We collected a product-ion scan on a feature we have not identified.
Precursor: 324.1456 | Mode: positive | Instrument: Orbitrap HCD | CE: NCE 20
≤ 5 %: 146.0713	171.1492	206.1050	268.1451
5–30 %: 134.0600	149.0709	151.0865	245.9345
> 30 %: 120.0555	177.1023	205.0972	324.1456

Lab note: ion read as [M+H]+, so M = 324.1456 - 1.0073 = 323.1383 Da.
A 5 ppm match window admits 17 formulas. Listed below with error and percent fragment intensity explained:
C17H17N5O2 +0.3 ppm, 97%
C14H18FN5O3 -3.2 ppm, 98%
C12H17F4N5O +4.3 ppm, 93%
C15H22N3O3P -4.8 ppm, 97%
Tie-break: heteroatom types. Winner C17H17N5O2 (+0.3 ppm, RDBE 12); runner-up C14H18FN5O3 needs more element kinds.
Identify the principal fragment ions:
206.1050 C11H14N2O2+, loss of C6H4N3
205.0972 C11H13N2O2+, loss of C6H5N3
177.1023 C10H13N2O+, loss of C7H5N3O
151.0865 C8H11N2O+, loss of C9H7N3O
149.0709 C8H9N2O+, loss of C9H9N3O
134.0600 C8H8NO+, loss of C9H10N4O
120.0555 C6H6N3+, loss of C11H12N2O2
Each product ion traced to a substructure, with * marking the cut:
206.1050 *C(C)C(=O)NN=Cc1cccc(OC)c1
205.0972 *C(C)C(=O)NN=Cc1cccc(OC)c1
177.1023 *c1cccc(C=NNC(=O)C(*)C)c1
151.0865 *NN=Cc1cccc(OC)c1
We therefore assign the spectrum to COc1cccc(C=NNC(=O)C(C)n2nnc3ccccc32)c1, a compound of formula C17H17N5O2.
